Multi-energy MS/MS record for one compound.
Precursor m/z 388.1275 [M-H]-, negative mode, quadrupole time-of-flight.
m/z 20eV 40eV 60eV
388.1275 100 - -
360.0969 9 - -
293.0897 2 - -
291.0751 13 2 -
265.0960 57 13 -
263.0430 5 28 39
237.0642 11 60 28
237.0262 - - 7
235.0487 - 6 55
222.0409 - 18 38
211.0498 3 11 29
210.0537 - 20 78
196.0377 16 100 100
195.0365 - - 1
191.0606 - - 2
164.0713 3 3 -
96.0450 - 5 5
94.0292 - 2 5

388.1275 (C20H17F3N3O2-) is most intense at low collision energy but is overtaken by 196.0377 (C10H5F3N-) at high collision energy.
- What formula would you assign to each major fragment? 291.0751 C15H10F3N2O-, 265.0960 C14H12F3N2-, 237.0642 C12H8F3N2-, 235.0487 C12H6F3N2-, 222.0409 C11H5F3N2-, 211.0498 C10H6F3N2-, 210.0537 C11H7F3N-, 196.0377 C10H5F3N-
- What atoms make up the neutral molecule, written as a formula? C20H18F3N3O2
- What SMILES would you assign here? O=C(NCc1ccco1)C1CCCN1c1ccnc2cc(C(F)(F)F)ccc12
